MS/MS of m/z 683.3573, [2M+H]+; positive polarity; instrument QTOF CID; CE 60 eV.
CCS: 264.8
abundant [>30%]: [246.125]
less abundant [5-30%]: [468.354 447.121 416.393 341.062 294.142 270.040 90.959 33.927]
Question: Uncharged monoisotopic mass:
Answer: 341.1739
Question: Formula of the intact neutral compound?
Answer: C19H23N3O3
Question: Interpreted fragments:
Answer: 246.125 C13H16N3O2+
Question: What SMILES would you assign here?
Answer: c1ccncc1C1C(CNC(=O)c2oc(C)cc2C)CC(=O)N1CC
